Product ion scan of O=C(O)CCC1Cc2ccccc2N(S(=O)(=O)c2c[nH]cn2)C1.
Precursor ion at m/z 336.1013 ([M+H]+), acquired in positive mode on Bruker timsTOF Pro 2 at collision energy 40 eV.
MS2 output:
strong (>30%): 132.0814 [C9H10N+] 205.1098 [C12H15NO2+]
medium (5-30%): 106.0659 [C7H8N+] 118.0650 [C8H8N+] 130.0650 [C9H8N+] 131.0739 [C9H9N+] 144.0809 [C10H10N+] 146.0961 [C10H12N+] 204.1027 [C12H14NO2+]
weak (<5%): 142.0780 [C11H10+] 143.0735 [C10H9N+] 143.0877 160.1132 [C11H14N+] 186.0925 [C12H12NO+]
Ion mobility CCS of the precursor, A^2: 169.7
